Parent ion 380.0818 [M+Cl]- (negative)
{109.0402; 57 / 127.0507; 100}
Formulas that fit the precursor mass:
C17H16FN3O4 (-0.2 ppm), C10H22ClFN5O3P (-2.6 ppm), C20H15F4N (-4.8 ppm), C17H19ClF3NO (+4.8 ppm); 43 CHNOPSFCl formulas within 5 ppm
What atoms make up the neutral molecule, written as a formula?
C17H16FN3O4
Can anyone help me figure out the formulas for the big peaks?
127.0507 C5H7N2O2-; 109.0402 C5H5N2O-
Unsaturation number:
11
Functional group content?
amide, imide, benzene ring, aryl fluoride
Molecular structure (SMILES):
O=C1CCC(NC(=O)CCc2ncc(-c3ccc(F)cc3)o2)C(=O)N1
MS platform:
Orbitrap ID-X
CE:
NCE 60
